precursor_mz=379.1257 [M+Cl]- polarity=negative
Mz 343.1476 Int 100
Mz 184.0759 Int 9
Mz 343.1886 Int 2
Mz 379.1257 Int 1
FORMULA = C19H24N2O2S
FRAGMENTS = 343.1476 C19H23N2O2S-, 184.0759 C12H10NO-
NEUTRAL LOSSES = ClH (hydrogen chloride) to 343.1476
SMILES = CC(C)OCCCNC(=S)Nc1ccc(Oc2ccccc2)cc1
INSTRUMENT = Orbitrap ID-X
COLLISION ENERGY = 20% (normalized)
